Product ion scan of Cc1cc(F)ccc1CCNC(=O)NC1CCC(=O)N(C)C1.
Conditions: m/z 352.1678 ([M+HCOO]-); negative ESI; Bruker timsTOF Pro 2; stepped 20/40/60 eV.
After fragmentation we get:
170.0933 | 100 [C7H12N3O2-];
306.1619 | 39 [C16H21FN3O2-]
